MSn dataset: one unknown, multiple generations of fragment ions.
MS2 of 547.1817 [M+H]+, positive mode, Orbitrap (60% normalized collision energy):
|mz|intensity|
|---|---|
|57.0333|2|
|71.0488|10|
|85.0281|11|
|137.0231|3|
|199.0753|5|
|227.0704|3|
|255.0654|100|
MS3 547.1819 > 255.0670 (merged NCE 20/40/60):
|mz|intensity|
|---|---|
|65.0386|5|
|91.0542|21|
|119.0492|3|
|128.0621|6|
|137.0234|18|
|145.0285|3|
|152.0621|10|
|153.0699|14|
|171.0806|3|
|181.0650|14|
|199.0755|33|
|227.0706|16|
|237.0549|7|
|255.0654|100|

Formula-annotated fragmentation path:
C27H31O12+ -(C12H20O8)-> C15H11O4+
1. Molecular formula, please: C27H30O12
2. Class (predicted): Isoflavonoid O-glycosides
3. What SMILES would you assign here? CC1OC(Oc2ccc(-c3coc4cc(OC5OC(C)C(O)C(O)C5O)ccc4c3=O)cc2)C(O)C(O)C1O
